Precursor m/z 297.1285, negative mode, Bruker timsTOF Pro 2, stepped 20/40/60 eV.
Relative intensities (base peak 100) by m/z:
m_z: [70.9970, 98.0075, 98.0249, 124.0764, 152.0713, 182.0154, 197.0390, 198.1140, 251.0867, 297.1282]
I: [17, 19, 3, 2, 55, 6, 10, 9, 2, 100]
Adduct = [M-H]-
Formula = C14H22N2O3S
Smiles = CCOC1CC(CO)(NC(=O)c2scnc2C)C1(C)C
Name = N-[3-ethoxy-1-(hydroxymethyl)-2,2-dimethylcyclobutyl]-4-methyl-1,3-thiazole-5-carboxamide
